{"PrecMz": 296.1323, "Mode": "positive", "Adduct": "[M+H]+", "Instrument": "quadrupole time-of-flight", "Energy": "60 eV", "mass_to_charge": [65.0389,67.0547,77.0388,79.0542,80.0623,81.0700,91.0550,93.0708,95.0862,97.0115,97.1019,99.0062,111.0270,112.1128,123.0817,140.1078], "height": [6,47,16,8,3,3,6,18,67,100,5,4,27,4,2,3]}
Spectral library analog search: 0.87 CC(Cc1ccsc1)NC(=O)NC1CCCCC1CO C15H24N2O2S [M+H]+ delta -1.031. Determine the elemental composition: C15H21NO3S. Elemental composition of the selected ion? C15H22NO3S+. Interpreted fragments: 111.0270 C6H7S+; 97.0115 C5H5S+; 95.0862 C7H11+; 93.0708 C7H9+; 91.0550 C7H7+; 79.0542 C6H7+; 77.0388 C6H5+; 67.0547 C5H7+. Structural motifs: carboxylic acid; amide; thiophene. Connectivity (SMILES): O=C(CCc1ccsc1)NC1CCCCCC1C(=O)O. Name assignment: 2-[3-(thiophen-3-yl)propanamido]cycloheptane-1-carboxylic acid.
